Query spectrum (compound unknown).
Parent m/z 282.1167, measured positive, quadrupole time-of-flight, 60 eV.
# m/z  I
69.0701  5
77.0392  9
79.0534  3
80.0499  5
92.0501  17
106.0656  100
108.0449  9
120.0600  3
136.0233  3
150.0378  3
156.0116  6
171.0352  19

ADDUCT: [M+H]+
FORMULA: C14H19NO3S
GROUPS: amide, benzene ring
SMILES: CN(C(=O)C1CCCC1)c1ccccc1S(C)(=O)=O
